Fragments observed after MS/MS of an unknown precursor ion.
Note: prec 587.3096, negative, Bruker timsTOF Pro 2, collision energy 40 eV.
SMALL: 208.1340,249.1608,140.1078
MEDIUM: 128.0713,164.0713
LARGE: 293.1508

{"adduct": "[2M-H]-", "formula": "C15H22N2O4", "smiles": "Cc1noc(C)c1CC(C)C(=O)N1CCCCC1C(=O)O", "name": "1-[3-(3,5-dimethyl-1,2-oxazol-4-yl)-2-methylpropanoyl]piperidine-2-carboxylic acid"}
